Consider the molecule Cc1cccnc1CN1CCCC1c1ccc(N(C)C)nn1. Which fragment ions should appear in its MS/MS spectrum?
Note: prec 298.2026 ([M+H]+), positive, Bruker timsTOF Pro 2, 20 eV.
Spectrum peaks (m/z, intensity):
strong (>30%): 135.0922 [C8H11N2+] 164.1189 [C9H14N3+] 175.1236 [C11H15N2+] 176.1190 [C10H14N3+] 298.2030 [C17H24N5+]
medium (5-30%): 106.0656 [C7H8N+] 123.0921 [C7H11N2+] 124.0886 [C6H10N3+] 178.1345 [C10H16N3+] 191.1297 [C10H15N4+] 192.1369 [C10H16N4+] 281.1758 [C17H21N4+]
weak (<5%): 109.0762 150.1026 [C8H12N3+] 174.1120
